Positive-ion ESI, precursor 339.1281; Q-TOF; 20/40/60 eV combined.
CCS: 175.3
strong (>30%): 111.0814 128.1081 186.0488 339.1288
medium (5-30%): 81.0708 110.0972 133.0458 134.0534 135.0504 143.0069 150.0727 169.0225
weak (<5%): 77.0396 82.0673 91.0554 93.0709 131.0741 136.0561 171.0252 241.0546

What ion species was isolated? [M+H]+. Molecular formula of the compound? C17H20ClFN2O2. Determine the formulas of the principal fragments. 186.0488 C9H10ClFN+; 150.0727 C9H9FN+; 143.0069 C7H5ClF+; 134.0534 C9H7F+; 133.0458 C9H6F+; 128.1081 C7H14NO+; 111.0814 C7H11O+; 81.0708 C6H9+. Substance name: 3-[(1R,2S)-2-(2-chloro-6-fluorophenyl)cyclopropyl]-1-{6-oxaspiro[2.5]octan-1-yl}urea. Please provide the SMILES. O=C(NC1CC1c1c(F)cccc1Cl)NC1CC12CCOCC2.
